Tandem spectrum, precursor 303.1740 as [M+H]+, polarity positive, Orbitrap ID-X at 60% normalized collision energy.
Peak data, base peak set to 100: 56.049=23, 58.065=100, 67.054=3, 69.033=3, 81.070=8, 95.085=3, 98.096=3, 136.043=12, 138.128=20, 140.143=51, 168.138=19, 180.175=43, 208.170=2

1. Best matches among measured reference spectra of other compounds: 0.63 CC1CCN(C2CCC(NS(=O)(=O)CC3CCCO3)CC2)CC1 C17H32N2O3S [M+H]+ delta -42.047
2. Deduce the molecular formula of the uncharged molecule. C14H26N2O3S
3. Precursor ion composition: C14H27N2O3S+
4. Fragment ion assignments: 180.175 C12H22N+; 140.143 C9H18N+; 58.065 C3H8N+
5. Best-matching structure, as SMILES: CC(C)(NS(C)(=O)=O)C(=O)N1CCC2(CCCC2)CC1
